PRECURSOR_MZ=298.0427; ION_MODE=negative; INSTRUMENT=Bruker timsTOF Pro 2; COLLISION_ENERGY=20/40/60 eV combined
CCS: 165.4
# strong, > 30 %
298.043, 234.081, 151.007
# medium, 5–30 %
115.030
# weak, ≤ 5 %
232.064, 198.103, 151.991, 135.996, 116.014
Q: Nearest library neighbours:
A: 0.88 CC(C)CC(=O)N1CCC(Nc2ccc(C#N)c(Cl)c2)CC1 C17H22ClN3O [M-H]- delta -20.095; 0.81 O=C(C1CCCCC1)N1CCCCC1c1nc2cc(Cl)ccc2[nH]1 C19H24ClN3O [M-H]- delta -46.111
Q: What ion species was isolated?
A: [M-H]-
Q: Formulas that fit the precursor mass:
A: C9H9N5O7 (-0.7 ppm), C12H14ClN3O2S (+1.5 ppm), C8H12F3N5S2 (+4.5 ppm), C10H10F5N3S (-5.3 ppm), C9H18ClN3O2S2 (-9.8 ppm); 56 CHNOPSFCl formulas within 10 ppm
Q: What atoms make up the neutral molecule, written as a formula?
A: C12H14ClN3O2S
Q: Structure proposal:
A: N#Cc1ccc(S(=O)(=O)NC2CCCNC2)cc1Cl
